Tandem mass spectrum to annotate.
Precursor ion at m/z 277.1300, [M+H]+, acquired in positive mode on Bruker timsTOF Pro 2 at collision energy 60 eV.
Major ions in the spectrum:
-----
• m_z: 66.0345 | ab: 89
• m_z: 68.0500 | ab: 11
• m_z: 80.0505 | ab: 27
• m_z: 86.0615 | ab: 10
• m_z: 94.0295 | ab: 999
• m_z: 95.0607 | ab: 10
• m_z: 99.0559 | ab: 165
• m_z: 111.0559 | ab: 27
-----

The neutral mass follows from [M+H]+ as 277.1300 - 1.0073 = 276.1227 Da.
Filtering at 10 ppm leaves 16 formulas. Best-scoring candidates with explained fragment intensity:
C13H16N4O3 +1.7 ppm, 100%
C10H17FN4O4 -2.4 ppm, 100%
C11H21N2O4P -4.2 ppm, 100%
C8H17ClN8O +4.8 ppm, 100%
Equal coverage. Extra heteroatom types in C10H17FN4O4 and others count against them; C13H16N4O3 stands (+1.7 ppm, RDBE 8).
Candidate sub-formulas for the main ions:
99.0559 C4H7N2O+, loss of C9H10N2O2
94.0295 C5H4NO+, loss of C8H13N3O2
66.0345 C4H4N+, loss of C9H13N3O3
The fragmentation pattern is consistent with c1ccc(C(=O)NC2COCC2Oc2cnn(C)c2)[nH]1, formula C13H16N4O3.
